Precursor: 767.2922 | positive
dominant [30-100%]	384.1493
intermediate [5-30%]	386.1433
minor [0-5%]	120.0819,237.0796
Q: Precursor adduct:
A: [2M+H]+
Q: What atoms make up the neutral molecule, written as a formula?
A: C19H21N5O2S
Q: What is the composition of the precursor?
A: C38H43N10O4S2+
Q: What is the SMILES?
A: CCCc1cc(=O)n2nc(NC(C)C(=O)N3Cc4ccccc4C3)sc2n1
Q: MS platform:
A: Bruker timsTOF Pro 2
Q: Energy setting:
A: 40 eV
Q: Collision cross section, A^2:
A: 281.6
